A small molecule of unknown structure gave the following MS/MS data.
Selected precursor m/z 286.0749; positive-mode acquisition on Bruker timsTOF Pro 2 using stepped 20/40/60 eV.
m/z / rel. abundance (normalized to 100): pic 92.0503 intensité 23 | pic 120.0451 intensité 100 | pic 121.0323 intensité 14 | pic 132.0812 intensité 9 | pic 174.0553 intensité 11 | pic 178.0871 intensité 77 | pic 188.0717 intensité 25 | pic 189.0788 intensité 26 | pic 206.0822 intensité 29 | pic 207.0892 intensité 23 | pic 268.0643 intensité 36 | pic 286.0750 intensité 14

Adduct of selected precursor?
[M+H]+
Based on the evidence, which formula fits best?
C12H15NO5S
Any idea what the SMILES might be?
c1(NC(=O)C(C)(C)S(C)(=O)=O)cccc(C(=O)O)c1
State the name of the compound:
3-(2-methanesulfonyl-2-methylpropanamido)benzoic acid
